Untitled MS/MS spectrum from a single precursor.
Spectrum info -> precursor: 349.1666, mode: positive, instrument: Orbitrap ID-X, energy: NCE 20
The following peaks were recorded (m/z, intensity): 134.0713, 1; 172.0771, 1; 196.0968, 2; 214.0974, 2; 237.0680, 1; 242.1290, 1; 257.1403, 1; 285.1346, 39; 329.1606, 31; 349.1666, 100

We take [M+H]+, so the intact neutral weighs 349.1666 - 1.0073 = 348.1593 Da.
Mass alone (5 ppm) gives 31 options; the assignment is C17H21FN4O3, error -1.3 ppm, RDBE 9.
Here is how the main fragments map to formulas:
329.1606 C17H21N4O3+, loss of hydrogen fluoride (FH)
285.1346 C15H17N4O2+, loss of C2H5FO
Cleaved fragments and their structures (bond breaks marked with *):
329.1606 *CCOC(=O)N1CCC(Cc2nc(-c3cccc(C)n3)no2)CC1
285.1346 *C(=O)N1CCC(Cc2nc(-c3cccc(C)n3)no2)CC1
It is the C17H21FN4O3 compound drawn as Cc1cccc(-c2noc(CC3CCN(C(=O)OCCF)CC3)n2)n1.
